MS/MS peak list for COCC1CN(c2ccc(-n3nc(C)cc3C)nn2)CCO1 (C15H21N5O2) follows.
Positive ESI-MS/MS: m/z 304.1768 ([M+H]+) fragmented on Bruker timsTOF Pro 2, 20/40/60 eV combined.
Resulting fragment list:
97.077 4%
107.061 3%
120.058 4%
134.072 3%
146.079 4%
160.086 4%
173.088 4%
216.125 24%
228.125 4%
272.151 18%
304.178 100%
CCS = 171.8
